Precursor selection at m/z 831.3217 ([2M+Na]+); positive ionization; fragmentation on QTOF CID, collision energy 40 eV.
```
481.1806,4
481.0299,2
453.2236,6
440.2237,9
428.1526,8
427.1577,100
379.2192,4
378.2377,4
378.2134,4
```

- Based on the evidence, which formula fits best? C20H22F2N4O3
- Parent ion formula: C40H44F4N8NaO6+
- How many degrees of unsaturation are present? 11
